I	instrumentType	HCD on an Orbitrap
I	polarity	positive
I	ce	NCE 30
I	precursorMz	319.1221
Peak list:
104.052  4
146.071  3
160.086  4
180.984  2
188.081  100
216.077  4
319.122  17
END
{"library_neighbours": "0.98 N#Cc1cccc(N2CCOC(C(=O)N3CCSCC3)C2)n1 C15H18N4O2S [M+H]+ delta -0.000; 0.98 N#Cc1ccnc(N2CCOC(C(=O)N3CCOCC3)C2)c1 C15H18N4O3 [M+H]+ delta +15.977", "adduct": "[M+H]+", "candidate_formulas": "C15H18N4O2S (-0.7 ppm), C9H17F3N4O5 (-0.9 ppm), C12H22ClF3N2S (+1.2 ppm), C17H19ClN2O2 (+4.1 ppm); 28 CHNOPSFCl formulas within 5 ppm", "formula": "C15H18N4O2S", "fragments": "188.081 C10H10N3O+; 160.086 C9H10N3+; 104.052 C4H10NS+", "smiles": "N#Cc1cccnc1N1CCOC(C(=O)N2CCSCC2)C1"}
